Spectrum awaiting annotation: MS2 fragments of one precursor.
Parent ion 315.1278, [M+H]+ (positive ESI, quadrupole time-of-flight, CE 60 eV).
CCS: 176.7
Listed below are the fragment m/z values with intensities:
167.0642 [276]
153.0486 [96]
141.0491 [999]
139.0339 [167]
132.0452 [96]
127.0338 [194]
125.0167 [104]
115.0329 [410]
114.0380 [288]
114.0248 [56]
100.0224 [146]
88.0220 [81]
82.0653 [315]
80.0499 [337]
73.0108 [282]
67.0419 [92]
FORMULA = C16H18N4OS
SMILES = Cc1csc(N2CCN(Cc3nc4ccccc4o3)CC2)n1
